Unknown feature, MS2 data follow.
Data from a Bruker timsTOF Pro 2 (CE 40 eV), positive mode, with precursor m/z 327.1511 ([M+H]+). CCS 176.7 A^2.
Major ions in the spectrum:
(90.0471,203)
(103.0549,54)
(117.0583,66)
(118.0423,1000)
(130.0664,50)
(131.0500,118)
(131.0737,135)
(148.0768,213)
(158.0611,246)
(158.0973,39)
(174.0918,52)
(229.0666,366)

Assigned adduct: [M+H]+. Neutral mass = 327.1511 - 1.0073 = 326.1438 Da.
Taking C19H19FN2O2 from the 44 candidates at 10 ppm (+2.4 ppm error, RDBE 11).
Main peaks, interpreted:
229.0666 C14H10FO2+, loss of C5H10N2
174.0918 C11H12NO+, loss of C8H8FNO
The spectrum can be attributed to N-(1-cyanopropan-2-yl)-3-[(3-fluorophenoxy)methyl]-N-methylbenzamide, C19H19FN2O2, CC(CC#N)N(C)C(=O)c1cccc(COc2cccc(F)c2)c1.
